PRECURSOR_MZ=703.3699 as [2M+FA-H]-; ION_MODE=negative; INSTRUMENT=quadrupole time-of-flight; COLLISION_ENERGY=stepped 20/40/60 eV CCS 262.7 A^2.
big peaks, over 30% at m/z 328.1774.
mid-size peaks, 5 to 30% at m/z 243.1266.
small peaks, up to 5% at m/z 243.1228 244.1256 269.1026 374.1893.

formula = C17H23N5O2
rdbe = 9
smiles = Cc1nn(C)c(C)c1C(=O)Nc1cccc(NC(=O)NC(C)C)c1
